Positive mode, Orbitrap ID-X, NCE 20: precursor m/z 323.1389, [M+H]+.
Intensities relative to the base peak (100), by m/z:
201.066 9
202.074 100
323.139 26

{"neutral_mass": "322.1317", "formula": "C19H18N2O3", "smiles": "Cc1ccc(C)c(OCc2ccc(C(=O)Nc3ccncc3)o2)c1"}
